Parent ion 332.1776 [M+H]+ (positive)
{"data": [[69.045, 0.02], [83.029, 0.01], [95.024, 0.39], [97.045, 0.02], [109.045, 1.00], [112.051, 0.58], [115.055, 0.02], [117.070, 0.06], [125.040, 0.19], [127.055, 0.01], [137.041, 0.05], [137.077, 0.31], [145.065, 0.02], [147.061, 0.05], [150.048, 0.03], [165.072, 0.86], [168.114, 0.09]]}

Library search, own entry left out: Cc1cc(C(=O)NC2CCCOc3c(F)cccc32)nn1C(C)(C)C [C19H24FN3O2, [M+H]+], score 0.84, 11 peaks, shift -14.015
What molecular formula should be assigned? C18H22FN3O2
Which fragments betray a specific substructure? 109.045 = fluorobenzyl
Note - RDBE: 9
Which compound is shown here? 1-tert-butyl-N-(7-fluoro-2,3,4,5-tetrahydro-1-benzoxepin-5-yl)-1H-pyrazole-4-carboxamide
Structure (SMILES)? CC(C)(C)n1cc(C(=O)NC2CCCOc3ccc(F)cc32)cn1
Which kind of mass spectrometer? Bruker timsTOF Pro 2
Collision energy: 40 eV
CCS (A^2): 184.4
